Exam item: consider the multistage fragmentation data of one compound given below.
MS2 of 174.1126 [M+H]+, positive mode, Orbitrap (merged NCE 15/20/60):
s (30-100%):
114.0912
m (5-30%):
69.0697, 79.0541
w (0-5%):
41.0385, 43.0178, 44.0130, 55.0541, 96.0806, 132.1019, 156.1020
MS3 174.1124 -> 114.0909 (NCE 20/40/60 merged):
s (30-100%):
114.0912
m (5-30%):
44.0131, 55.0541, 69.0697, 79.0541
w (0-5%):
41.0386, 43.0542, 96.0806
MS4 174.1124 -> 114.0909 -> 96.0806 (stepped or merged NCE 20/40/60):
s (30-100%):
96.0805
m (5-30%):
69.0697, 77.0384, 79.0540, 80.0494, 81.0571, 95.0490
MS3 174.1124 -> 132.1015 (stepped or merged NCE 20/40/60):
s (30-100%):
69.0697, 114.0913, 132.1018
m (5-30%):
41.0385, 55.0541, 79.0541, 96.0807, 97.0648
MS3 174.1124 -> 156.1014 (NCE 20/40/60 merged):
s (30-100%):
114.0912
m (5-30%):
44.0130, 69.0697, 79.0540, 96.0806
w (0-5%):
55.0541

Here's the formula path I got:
C8H16NO3+ -(C2H4O2)-> C6H12NO+ -(H2O)-> C6H10N+
C8H16NO3+ -(C2H2O)-> C6H14NO2+
C8H16NO3+ -(H2O)-> C8H14NO2+
- Write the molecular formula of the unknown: C8H15NO3
- Proposed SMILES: CC(=O)NCCCCCC(=O)O
- Common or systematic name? 6-Acetamidohexanoic acid
